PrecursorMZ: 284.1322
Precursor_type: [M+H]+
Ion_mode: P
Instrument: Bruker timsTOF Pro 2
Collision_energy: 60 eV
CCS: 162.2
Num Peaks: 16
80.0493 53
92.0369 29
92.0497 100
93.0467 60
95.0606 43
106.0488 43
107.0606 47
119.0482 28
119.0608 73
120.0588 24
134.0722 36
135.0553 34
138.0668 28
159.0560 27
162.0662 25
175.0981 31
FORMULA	C12H15F2N5O
SMILES	Cc1nn(C)c(-n2ccnc2C)c1C(=O)NCC(F)F
